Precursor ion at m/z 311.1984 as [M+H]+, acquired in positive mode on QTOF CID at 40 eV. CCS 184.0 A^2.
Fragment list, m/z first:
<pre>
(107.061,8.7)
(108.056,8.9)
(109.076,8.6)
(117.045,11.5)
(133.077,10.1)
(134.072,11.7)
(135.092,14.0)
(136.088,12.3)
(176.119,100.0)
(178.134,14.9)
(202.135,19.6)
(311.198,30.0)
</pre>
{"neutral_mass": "310.1906", "fragments": "202.135 C12H16N3+; 178.134 C10H16N3+; 176.119 C10H14N3+", "formula": "C17H22N6", "name": "5-[4-(2-cyclopropyl-6-methylpyrimidin-4-yl)piperazin-1-yl]pyridin-2-amine", "smiles": "Cc1cc(N2CCN(c3ccc(N)nc3)CC2)nc(C2CC2)n1"}
